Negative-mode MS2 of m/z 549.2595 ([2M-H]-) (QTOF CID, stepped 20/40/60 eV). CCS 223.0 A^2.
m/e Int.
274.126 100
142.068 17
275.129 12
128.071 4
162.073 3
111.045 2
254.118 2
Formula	C13H19F2NO3
Fragments	274.126 C13H18F2NO3-, 142.068 C7H9FNO-, 128.071 C6H10NO2-
Name	rac-(1R,2S)-2-(4,4-difluorocyclohexaneamido)cyclopentane-1-carboxylic acid
Smiles	O=C(NC1CCCC1C(=O)O)C1CCC(F)(F)CC1
